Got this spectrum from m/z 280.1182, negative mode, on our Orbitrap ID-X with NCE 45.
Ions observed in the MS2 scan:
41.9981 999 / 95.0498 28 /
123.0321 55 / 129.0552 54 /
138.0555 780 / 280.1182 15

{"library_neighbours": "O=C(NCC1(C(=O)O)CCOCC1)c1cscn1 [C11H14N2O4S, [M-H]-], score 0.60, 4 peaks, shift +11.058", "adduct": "[M-H]-", "candidate_formulas": "C15H20FNOS (+1.8 ppm), C14H19NO5 (-3.0 ppm), C10H15F4N5 (-3.1 ppm); 6 CHNOPSFCl formulas within 5 ppm", "formula": "C14H19NO5", "smiles": "Cc1cc(C(=O)NCC2(C(=O)O)CCOCC2)c(C)o1"}
